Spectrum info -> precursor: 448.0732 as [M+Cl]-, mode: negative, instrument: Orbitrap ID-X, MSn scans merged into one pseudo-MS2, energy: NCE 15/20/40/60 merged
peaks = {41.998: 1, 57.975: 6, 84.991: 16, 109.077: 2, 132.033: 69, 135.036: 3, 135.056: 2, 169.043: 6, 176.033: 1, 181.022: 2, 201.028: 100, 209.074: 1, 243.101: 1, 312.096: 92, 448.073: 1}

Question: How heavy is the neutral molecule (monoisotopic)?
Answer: 413.1021
Question: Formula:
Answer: C18H18F3N3O3S
Question: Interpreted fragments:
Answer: 312.096 C14H13F3N3O2-, 84.991 CF3O-
Question: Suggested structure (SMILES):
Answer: CC(C)c1cc(=O)n2c(n1)SCC2CC(=O)Nc1ccc(OC(F)(F)F)cc1
